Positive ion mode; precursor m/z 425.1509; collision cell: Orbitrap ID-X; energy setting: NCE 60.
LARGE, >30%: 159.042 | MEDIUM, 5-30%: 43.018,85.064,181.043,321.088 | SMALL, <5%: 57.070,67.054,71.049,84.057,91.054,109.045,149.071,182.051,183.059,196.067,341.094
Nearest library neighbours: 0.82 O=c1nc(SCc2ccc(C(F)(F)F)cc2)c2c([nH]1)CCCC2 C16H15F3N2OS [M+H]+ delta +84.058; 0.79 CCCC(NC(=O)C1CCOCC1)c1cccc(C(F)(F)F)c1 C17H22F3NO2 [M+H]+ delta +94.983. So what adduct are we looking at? [M+H]+. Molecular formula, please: C21H23F3N2O2S. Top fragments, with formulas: 181.043 C8H9N2OS+; 159.042 C8H6F3+; 85.064 C5H9O+; 67.054 C5H7+; 43.018 C2H3O+. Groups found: thioether; benzene ring; pyrimidine; trifluoromethyl. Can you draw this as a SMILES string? O=c1nc(SCc2ccc(C(F)(F)F)cc2)c2c(n1CC1CCCO1)CCCC2.
